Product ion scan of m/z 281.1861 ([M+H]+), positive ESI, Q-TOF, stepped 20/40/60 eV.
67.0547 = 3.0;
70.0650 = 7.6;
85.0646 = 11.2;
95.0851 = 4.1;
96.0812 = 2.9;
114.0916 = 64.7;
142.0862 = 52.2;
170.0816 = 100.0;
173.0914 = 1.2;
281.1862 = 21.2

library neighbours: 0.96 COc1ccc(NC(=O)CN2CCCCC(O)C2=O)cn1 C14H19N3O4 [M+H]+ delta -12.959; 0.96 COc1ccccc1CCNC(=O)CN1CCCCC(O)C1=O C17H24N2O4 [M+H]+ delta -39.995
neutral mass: 280.1787
formula: C15H24N2O3
name: N-[(cyclohex-1-en-1-yl)methyl]-2-(3-hydroxy-2-oxoazepan-1-yl)acetamide
smiles: O=C(CN1CCCCC(O)C1=O)NCC1=CCCCC1
